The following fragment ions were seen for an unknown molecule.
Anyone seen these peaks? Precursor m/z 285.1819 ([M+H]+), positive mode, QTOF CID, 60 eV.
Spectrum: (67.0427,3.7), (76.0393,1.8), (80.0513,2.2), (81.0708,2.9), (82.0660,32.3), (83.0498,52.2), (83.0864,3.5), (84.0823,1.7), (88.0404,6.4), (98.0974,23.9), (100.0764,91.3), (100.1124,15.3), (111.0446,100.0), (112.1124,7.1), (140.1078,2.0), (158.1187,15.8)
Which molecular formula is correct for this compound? C14H24N2O4
Structural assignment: CC1CCCCN1C(=O)COC(=O)CCCCC(N)=O
